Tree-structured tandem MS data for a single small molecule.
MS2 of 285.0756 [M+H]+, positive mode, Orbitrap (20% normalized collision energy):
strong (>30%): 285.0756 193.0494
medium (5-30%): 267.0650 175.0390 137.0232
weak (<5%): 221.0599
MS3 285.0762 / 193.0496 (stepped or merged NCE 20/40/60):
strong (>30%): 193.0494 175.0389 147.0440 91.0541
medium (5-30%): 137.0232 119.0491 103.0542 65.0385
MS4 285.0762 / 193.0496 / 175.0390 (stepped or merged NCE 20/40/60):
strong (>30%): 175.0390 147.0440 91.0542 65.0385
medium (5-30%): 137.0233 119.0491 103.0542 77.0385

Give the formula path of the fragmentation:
C16H13O5+, minus C6H4O gives C10H9O4+, minus H2O gives C10H7O3+
Chemical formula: C16H12O5
What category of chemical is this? Homoisoflavonoids
Compound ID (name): Sappanone a
Can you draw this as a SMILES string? O=C1C(=Cc2ccc(O)c(O)c2)COc2cc(O)ccc21
